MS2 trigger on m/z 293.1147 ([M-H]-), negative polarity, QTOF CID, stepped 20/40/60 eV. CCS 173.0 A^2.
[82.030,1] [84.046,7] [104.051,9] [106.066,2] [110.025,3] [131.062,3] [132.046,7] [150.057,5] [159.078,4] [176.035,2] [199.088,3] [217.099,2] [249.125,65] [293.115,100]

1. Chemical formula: C14H18N2O5
2. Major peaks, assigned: 249.125 C13H17N2O3-, 159.078 C6H11N2O3-, 150.057 C8H8NO2-, 132.046 C8H6NO-, 104.051 C7H6N-, 84.046 C4H6NO-
3. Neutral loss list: CO2 (carbon dioxide) to 249.125
4. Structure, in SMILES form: COC1COCC1NC(=O)NCc1ccc(C(=O)O)cc1
